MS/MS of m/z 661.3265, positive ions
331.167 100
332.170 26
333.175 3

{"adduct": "[2M+H]+", "formula": "C19H18N6", "instrument": "Bruker timsTOF Pro 2", "collision_energy": "40 eV", "ccs": "245.3"}
